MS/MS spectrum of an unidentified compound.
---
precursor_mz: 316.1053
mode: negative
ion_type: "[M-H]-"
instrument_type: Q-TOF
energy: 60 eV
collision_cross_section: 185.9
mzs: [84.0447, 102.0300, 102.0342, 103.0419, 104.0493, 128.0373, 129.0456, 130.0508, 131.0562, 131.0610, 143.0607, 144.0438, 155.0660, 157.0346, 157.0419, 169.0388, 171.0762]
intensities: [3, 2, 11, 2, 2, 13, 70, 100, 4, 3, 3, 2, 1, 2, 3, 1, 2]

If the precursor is [M-H]-, then M = 316.1053 + 1.0073 = 317.1126 Da.
At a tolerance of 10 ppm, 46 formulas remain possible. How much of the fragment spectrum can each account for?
C14H15N5O4 +0.5 ppm, 99%
C12H17F2N5OS +1.2 ppm, 99%
C11H16FN5O5 -3.1 ppm, 99%
C9H16ClN9O2 +3.2 ppm, 99%
C12H14F3N5O2 +8.3 ppm, 99%
Equal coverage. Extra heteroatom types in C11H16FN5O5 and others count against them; C14H15N5O4 stands (+0.5 ppm, RDBE 10).
Fragment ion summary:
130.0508 C5H8NO3-, loss of C9H6N4O
102.0342 C7H4N-, loss of C7H10N4O4
Likely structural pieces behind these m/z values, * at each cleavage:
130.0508 *N1CCOCC1C(=O)O
Compound: 4-{2-[4-(1H-1,2,3,4-tetrazol-1-yl)phenyl]acetyl}morpholine-3-carboxylic acid. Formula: C14H15N5O4. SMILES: n1nncn1-c1ccc(CC(=O)N2CCOCC2C(=O)O)cc1.
